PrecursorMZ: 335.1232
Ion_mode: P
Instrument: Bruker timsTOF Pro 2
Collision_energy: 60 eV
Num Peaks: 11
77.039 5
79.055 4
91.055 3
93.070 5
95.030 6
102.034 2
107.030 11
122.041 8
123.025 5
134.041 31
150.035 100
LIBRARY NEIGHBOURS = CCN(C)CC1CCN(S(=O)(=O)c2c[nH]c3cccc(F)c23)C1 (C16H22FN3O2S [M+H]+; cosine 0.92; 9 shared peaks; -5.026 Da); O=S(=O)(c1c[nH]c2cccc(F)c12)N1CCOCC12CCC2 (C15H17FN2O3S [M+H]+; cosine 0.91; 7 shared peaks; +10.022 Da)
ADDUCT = [M+H]+
FORMULA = C17H19FN2O2S
FRAGMENTS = 134.041 C8H5FN+, 93.070 C7H9+, 91.055 C7H7+, 79.055 C6H7+, 77.039 C6H5+
DIAGNOSTIC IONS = 77.039 = phenyl
SMILES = O=S(=O)(c1c[nH]c2cccc(F)c12)N1CC2(CCC2)C1C1CC1
NAME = 3-({1-cyclopropyl-2-azaspiro[3.3]heptan-2-yl}sulfonyl)-4-fluoro-1H-indole
